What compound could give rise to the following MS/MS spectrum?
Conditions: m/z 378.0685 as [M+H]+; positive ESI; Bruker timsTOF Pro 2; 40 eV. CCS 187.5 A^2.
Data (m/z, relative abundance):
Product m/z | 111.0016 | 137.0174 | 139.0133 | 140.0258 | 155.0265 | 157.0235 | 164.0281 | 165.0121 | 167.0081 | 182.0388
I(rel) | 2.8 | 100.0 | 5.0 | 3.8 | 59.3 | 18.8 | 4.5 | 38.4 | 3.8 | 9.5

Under [M+H]+, neutral M equals 378.0685 - 1.0073 = 377.0612 Da.
Accurate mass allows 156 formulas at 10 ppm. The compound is C17H16ClN3O3S (+3.0 ppm, 11 rings plus double bonds).
Annotated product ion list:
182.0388 C7H8N3OS+, loss of C10H9ClO2
165.0121 C7H5N2OS+, loss of C10H12ClNO2
164.0281 C7H6N3S+, loss of C10H11ClO3
155.0265 C8H8ClO+, loss of C9H9N3O2S
137.0174 C6H5N2S+, loss of C11H12ClNO3
Result: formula C17H16ClN3O3S, SMILES COC(=O)CC(NC(=O)Cc1cn2ccsc2n1)c1ccccc1Cl
